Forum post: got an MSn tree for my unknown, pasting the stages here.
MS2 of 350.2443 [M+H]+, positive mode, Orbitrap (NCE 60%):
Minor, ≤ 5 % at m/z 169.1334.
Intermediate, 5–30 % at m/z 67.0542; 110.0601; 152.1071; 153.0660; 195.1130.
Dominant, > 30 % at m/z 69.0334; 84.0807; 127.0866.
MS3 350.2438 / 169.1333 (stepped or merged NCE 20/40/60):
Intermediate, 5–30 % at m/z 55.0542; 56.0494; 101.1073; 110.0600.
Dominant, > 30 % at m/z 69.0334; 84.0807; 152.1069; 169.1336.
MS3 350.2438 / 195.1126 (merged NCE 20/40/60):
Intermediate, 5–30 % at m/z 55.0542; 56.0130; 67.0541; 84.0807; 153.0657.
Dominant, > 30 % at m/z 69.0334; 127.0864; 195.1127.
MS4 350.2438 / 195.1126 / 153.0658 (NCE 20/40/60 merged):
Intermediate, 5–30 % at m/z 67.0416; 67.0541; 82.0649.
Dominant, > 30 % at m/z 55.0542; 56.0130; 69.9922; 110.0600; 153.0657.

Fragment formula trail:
C19H32N3O3+, minus C10H15NO2 gives C9H17N2O+
C19H32N3O3+, minus C9H17NO gives C10H15N2O2+, minus C3H6 gives C7H9N2O2+
Q: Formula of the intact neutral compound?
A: C19H31N3O3
Q: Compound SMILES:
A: CC(C)(CNC(=O)NC1CCN(C(=O)C2CC2)CC1)C1=CCOCC1
